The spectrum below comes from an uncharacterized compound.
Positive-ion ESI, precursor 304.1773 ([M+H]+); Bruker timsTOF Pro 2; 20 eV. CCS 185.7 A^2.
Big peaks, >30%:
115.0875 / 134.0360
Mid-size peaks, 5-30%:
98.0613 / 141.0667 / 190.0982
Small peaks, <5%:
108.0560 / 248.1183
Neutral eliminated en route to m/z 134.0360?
C9H18N2O
From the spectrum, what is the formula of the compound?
C15H21N5O2
What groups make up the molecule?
lactam; nitrile; urea
Any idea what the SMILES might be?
CC(C)(C)n1cc(C#N)cc1NC(=O)NCC1CCC(=O)N1
